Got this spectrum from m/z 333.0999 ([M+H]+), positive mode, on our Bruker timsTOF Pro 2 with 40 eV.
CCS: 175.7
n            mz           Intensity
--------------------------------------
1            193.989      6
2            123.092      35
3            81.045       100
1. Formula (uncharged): C13H15F3N4OS
2. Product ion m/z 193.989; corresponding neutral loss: C7H13N3
3. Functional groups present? amide, pyrazole, thiazole, trifluoromethyl
4. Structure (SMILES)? C(C)(C)n1ccc(CNC(=O)c2sc(C(F)(F)F)nc2C)n1
5. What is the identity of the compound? 4-methyl-N-{[1-(propan-2-yl)-1H-pyrazol-3-yl]methyl}-2-(trifluoromethyl)-1,3-thiazole-5-carboxamide
